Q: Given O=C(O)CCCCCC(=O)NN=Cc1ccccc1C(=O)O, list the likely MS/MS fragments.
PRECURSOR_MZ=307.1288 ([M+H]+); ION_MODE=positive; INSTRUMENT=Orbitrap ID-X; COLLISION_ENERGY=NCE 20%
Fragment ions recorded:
{96.0807, 3}; {125.0598, 11}; {132.0445, 7}; {133.0285, 18}; {143.0703, 4}; {147.0554, 100}
{148.0394, 3}; {149.0711, 5}; {165.0661, 10}; {173.0348, 8}; {225.1027, 9}; {227.1182, 45}
{243.1132, 6}; {271.1080, 83}; {289.1189, 7}
